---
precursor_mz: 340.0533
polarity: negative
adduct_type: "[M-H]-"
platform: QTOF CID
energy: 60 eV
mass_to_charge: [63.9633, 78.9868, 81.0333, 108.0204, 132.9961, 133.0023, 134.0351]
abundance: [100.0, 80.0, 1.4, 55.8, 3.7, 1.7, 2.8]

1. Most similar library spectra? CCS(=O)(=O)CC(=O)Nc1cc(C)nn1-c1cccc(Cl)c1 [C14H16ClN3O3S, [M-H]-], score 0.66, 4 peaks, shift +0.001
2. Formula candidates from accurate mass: C22H12ClNO (-0.5 ppm), C14H16ClN3O3S (+1.4 ppm), C13H13FN3O5P (+8.5 ppm); 106 CHNOPSFCl formulas within 10 ppm
3. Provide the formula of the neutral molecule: C14H16ClN3O3S
4. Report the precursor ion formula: C14H15ClN3O3S-
5. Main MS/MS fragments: 132.9961 C4H5O3S-; 108.0204 C4H2N3O-; 78.9868 CH3O2S-; 63.9633 O2S-
6. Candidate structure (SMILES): CS(=O)(=O)CCC(=O)Nc1cnn(Cc2ccc(Cl)cc2)c1
